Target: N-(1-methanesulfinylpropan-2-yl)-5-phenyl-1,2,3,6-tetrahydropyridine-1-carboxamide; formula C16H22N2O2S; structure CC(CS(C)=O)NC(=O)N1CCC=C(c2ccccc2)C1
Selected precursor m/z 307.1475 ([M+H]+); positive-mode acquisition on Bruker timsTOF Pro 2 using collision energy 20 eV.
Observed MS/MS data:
```
105.037 = 2
148.043 = 13
160.113 = 48
186.092 = 45
243.150 = 100
289.138 = 6
307.148 = 4
```
